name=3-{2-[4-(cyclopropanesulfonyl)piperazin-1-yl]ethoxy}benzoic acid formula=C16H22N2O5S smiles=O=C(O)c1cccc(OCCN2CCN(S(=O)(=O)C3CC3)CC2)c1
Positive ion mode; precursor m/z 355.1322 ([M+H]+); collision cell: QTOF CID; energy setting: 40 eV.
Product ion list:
**major (over 30%)** 99.0921
**moderate (5 to 30%)** 70.0656 / 97.0765 / 112.0999 / 113.1073 / 208.0969 / 217.1009 / 231.1133 / 232.1195
**minor (up to 5%)** 82.0530 / 83.0608 / 84.0687 / 85.0764 / 109.0764 / 110.0840 / 111.0920
CCS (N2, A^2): 184.1
